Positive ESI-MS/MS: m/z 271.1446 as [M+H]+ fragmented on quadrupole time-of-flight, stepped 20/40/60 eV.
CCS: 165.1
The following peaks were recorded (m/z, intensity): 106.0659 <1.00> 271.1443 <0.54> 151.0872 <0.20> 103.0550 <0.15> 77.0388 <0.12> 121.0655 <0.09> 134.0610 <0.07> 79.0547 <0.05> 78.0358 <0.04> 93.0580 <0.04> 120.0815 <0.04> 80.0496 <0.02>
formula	C16H18N2O2
smiles	O=C(CCc1ccncc1)NC(CO)c1ccccc1
